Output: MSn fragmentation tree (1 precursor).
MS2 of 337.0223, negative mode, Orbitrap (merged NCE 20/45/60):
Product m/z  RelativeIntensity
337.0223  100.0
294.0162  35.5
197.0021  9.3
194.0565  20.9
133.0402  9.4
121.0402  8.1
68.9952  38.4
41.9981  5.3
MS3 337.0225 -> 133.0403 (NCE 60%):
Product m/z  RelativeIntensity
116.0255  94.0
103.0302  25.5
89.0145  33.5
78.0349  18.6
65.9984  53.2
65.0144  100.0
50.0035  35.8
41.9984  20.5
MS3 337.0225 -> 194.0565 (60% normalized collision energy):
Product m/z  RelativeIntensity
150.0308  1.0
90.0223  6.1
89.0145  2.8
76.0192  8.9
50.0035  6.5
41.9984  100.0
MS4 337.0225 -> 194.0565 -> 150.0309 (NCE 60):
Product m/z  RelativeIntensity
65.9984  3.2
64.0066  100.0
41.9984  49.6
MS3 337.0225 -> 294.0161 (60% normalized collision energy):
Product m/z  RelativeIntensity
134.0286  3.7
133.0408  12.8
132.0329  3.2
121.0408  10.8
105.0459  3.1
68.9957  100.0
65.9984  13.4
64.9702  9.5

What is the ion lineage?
C10H8F3N4O4S- -(CHNO)-> C9H7F3N3O3S-
Adduct	[M-H]-
Formula	C10H9F3N4O4S
Smiles	c12ncc(S(=O)(=O)NCC(F)(F)F)cc1c(=O)[nH]c(=O)n2C
